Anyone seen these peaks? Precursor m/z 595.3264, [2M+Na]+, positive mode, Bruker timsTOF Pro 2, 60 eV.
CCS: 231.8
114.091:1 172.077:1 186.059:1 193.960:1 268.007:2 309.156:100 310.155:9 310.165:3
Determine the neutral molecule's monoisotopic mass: 286.1681
Molecular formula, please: C17H22N2O2
Structure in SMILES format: c1ccc2c(c1)c(CC(=O)N1CCCC(OC)C1)cn2C
Proper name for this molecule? 1-(3-methoxypiperidin-1-yl)-2-(1-methyl-1H-indol-3-yl)ethan-1-one
